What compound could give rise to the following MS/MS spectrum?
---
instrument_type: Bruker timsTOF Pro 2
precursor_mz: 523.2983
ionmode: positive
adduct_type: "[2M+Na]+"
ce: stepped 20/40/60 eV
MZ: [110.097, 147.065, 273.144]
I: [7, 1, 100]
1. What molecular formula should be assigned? C11H18N6O
2. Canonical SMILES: CCCN(CC(C)(C)O)c1ccc2nnnn2n1
